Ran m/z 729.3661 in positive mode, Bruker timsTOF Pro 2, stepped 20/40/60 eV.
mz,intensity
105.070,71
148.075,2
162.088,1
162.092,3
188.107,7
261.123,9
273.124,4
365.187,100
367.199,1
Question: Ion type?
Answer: [2M+H]+
Question: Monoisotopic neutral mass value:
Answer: 364.1787
Question: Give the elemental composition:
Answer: C22H24N2O3
Question: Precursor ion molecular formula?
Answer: C44H49N4O6+
Question: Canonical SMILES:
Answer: Cc1ccc(CN2C(=O)CCC2C(=O)N2CCc3cc(O)ccc3C2)cc1
